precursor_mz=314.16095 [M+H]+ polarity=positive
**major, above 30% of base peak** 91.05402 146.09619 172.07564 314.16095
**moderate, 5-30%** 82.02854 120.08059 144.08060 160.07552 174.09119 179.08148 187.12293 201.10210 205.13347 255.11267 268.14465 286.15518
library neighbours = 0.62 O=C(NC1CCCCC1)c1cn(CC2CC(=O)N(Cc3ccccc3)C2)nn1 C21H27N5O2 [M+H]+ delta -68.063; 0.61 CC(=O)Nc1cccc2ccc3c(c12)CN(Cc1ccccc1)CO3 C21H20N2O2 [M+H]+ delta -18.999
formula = C16H19N5O2
smiles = Cn1cc(C(=O)NCC2CC(=O)N(Cc3ccccc3)C2)nn1
instrument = Orbitrap ID-X
collision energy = 20% (normalized)
